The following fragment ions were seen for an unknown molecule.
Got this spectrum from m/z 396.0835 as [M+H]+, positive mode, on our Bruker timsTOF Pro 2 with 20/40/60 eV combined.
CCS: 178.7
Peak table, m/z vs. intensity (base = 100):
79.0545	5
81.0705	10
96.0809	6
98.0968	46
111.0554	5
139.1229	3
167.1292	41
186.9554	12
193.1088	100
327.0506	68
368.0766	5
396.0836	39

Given [M+H]+, one obtains M = 396.0835 - 1.0073 = 395.0762 Da.
The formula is C16H19BrFN5O (+1.3 ppm, RDBE 9).
Annotated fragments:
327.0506 C14H17BrFN2O+, loss of C2H3N3
193.1088 C9H13N4O+, loss of C7H7BrFN
186.9554 C7H5BrF+, loss of C9H15N5O
167.1292 C8H15N4+, loss of C8H5BrFNO
98.0968 C6H12N+, loss of C10H8BrFN4O
Fragment-to-structure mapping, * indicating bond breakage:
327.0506 *CC1CCCN(C(=O)NCc2cc(F)ccc2Br)C1
193.1088 *C(=O)N1CCCC(Cn2ccnn2)C1
186.9554 *Cc1cc(F)ccc1Br
167.1292 *N1CCCC(Cn2ccnn2)C1
Output: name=N-[(2-bromo-5-fluorophenyl)methyl]-3-[(1H-1,2,3-triazol-1-yl)methyl]piperidine-1-carboxamide; formula=C16H19BrFN5O; smiles=O=C(NCc1cc(F)ccc1Br)N1CCCC(Cn2ccnn2)C1
